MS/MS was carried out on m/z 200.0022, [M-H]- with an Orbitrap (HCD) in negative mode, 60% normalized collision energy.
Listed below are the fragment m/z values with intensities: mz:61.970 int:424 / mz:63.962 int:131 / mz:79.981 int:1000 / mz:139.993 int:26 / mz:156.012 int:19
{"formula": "C7H7NO4S", "smiles": "NS(=O)(=O)c1ccc(C(=O)O)cc1", "name": "4-Sulfamoylbenzoic acid"}
